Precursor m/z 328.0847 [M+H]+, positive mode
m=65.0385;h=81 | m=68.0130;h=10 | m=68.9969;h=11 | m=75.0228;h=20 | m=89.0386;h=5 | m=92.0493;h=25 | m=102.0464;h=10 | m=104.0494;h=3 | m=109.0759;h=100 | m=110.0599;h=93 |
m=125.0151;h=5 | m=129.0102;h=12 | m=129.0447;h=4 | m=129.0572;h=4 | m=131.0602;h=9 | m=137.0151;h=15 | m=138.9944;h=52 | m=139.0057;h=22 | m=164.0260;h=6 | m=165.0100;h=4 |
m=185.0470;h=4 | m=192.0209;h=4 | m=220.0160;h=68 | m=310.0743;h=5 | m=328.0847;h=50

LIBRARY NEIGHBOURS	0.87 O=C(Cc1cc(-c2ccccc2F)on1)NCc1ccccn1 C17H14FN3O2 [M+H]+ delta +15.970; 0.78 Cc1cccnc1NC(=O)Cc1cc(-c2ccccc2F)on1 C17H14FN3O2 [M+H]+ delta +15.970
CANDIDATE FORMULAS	C17H14ClN3O2 (-0.1 ppm), C10H13F4N5OS (-0.8 ppm), C10H19ClF4NO2P (-1.2 ppm); 33 CHNOPSFCl formulas within 5 ppm
FORMULA	C17H14ClN3O2
FRAGMENTS	220.0160 C11H7ClNO2+, 109.0759 C6H9N2+, 92.0493 C6H6N+, 75.0228 C6H3+, 68.0130 C3H2NO+
DIAGNOSTIC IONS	125.0151 = chlorobenzyl
RDBE	12
SMILES	O=C(Cc1cc(-c2ccc(Cl)cc2)on1)NCc1ccccn1
INSTRUMENT	Orbitrap ID-X, MSn scans merged into one pseudo-MS2
COLLISION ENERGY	stepped or merged NCE 20/30/40/60
